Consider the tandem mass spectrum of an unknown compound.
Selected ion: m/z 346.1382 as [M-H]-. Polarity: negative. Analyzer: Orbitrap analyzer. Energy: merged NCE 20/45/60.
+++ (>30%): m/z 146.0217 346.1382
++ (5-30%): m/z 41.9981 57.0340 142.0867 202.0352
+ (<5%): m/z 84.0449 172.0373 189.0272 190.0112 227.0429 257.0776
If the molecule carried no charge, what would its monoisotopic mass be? 347.1457. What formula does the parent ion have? C15H19F3N3O3-. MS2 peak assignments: 146.0217 C6H3F3N-; 142.0867 C7H12NO2-; 41.9981 CNO-. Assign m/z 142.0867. C7H12NO2-. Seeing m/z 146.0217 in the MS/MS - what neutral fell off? C9H16N2O3. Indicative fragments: 41.9981 = cyanate. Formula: C15H20F3N3O3. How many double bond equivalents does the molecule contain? 6. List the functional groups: amide; alcohol; tertiary amine; pyridine; morpholine; trifluoromethyl. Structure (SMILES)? CC1COCC(CO)(CNC(=O)c2ccnc(C(F)(F)F)c2)N1C.
